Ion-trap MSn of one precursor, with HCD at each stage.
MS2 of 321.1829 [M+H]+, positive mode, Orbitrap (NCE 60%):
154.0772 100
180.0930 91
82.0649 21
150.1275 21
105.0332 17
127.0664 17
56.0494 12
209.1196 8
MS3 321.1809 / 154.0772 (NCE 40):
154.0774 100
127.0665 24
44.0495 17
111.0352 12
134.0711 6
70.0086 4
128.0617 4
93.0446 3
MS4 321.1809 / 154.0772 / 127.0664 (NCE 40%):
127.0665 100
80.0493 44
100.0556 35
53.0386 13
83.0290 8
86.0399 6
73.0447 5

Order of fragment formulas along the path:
C15H22FN6O+, minus C8H13N3O gives C7H9FN3+, minus CHN gives C6H8FN2+
- Formula: C15H21FN6O
- Deduced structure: Cc1ncnc(N2CCN(Cc3nc(C(C)C)no3)CC2)c1F
